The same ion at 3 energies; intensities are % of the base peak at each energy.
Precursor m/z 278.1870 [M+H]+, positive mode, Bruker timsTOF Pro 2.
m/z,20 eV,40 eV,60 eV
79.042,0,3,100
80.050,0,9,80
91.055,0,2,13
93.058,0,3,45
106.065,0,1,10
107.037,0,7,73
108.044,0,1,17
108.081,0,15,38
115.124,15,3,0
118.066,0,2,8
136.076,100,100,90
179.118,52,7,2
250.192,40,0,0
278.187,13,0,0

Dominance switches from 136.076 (C8H10NO+) to 79.042 (C5H5N+) across the collision energy range.
- Formula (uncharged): C15H23N3O2
- Structure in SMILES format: CCCc1[nH]ccc1C(=O)N1CCNC(=O)C1C(C)C
